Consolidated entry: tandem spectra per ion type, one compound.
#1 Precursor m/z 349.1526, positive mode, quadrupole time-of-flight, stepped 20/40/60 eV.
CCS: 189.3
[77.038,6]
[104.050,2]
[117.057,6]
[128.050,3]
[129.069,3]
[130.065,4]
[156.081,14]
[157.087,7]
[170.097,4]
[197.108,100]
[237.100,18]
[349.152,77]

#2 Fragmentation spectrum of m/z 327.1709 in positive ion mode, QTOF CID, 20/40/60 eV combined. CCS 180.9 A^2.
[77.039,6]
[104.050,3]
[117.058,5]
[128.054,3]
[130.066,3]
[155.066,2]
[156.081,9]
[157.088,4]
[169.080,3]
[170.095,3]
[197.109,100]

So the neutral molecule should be 326.1634 from 349.1526 as [M+Na]+, 326.1636 from 327.1709 as [M+H]+.
FORMULA: C19H22N2O3
FRAGMENTS: from the [M+Na]+ precursor, 237.100 C13H14N2NaO+; 197.108 C13H13N2+; 77.038 C6H5+
SMILES: O=C(OCc1nn(-c2ccccc2)c2c1CCC2)C1(O)CCCC1
